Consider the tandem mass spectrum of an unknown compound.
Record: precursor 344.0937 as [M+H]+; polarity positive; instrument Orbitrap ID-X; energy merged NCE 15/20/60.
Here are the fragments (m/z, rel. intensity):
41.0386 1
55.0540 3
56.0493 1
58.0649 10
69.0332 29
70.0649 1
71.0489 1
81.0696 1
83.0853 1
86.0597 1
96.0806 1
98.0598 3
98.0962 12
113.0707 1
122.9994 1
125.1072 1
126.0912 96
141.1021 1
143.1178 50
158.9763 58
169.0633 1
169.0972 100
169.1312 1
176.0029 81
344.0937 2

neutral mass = 343.0854
precursor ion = C15H20Cl2N3O2+
fragments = 176.0029 C7H8Cl2N+, 169.0972 C8H13N2O2+, 158.9763 C7H5Cl2+, 143.1178 C7H15N2O+, 126.0912 C7H12NO+, 98.0962 C6H12N+, 69.0332 C4H5O+, 58.0649 C3H8N+
formula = C15H19Cl2N3O2
rdbe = 7
groups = lactam; urea; benzene ring; aryl chloride
smiles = CC(CN1CCCC1=O)NC(=O)NCc1cccc(Cl)c1Cl
